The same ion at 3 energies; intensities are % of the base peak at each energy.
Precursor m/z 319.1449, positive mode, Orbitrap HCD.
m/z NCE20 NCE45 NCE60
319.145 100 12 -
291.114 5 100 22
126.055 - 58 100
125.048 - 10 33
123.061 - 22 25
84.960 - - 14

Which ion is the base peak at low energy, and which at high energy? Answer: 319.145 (C17H20FN2O3+) and 126.055 (C6H8NO2+), respectively.
ADDUCT: [M+H]+
FRAGMENTS: 291.114 C15H16FN2O3+; 126.055 C6H8NO2+; 125.048 C6H7NO2+; 123.061 C8H8F+
FORMULA: C17H19FN2O3
SMILES: CCOc1cn(C)c(C(=O)NCCc2ccc(F)cc2)cc1=O
